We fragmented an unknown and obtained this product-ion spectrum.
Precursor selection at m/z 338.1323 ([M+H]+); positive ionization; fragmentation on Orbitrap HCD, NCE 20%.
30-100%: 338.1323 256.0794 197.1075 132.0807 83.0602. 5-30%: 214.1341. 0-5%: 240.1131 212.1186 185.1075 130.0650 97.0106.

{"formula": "C19H19N3OS", "smiles": "Cn1cc(C2CN(C(=O)Cc3cccs3)Cc3ccccc32)cn1"}
